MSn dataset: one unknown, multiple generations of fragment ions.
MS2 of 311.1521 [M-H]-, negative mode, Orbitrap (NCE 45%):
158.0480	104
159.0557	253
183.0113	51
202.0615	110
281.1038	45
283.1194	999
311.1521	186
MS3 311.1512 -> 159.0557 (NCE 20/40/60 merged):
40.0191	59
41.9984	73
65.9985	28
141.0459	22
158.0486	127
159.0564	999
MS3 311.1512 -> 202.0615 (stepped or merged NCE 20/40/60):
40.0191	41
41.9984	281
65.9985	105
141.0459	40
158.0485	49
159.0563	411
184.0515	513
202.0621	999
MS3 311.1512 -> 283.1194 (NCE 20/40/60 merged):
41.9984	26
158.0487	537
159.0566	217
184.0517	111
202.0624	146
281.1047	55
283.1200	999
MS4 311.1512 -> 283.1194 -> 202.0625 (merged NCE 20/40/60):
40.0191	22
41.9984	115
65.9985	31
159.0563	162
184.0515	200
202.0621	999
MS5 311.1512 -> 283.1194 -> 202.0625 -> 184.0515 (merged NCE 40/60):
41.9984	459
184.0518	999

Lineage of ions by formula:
C17H19N4O2- -(C8H12N2O)-> C9H7N2O-
C17H19N4O2- -(C7H11N)-> C10H8N3O2-
C17H19N4O2- -(C2H4)-> C15H15N4O2- -(C5H7N)-> C10H8N3O2- -(H2O)-> C10H6N3O-
- Neutral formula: C17H20N4O2
- Putative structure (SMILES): c1(=O)[nH]c(C)nc2cc(C(=O)NC3CCNC34CCC4)ccc12
